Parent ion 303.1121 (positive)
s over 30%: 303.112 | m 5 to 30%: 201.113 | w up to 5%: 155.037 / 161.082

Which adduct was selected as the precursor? [M+H]+. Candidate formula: C14H15ClN6. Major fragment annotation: 201.113 C11H13N4+, 155.037 C7H8ClN2+. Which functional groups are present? pyrazole; pyrimidine; aryl chloride. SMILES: Cc1cc(N2CC(Cn3cc(Cl)cn3)C2)n2nccc2n1. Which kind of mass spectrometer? Orbitrap ID-X. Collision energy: NCE 20%.
